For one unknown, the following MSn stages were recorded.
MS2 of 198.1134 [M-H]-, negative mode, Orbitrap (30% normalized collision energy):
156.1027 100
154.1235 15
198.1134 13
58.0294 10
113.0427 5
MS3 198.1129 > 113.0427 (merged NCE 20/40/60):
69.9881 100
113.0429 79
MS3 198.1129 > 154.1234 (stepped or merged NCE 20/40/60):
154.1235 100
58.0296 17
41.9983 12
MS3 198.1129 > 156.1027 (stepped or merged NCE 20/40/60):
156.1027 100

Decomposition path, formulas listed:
C10H16NO3- -(CO2)-> C9H16NO-
C10H16NO3- -(C2H2O)-> C8H14NO2-
1. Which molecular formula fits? C10H17NO3
2. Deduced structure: C1(NC(C)=O)(C(=O)O)CCCCCC1
3. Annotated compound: 1-acetamidocycloheptane-1-carboxylic acid
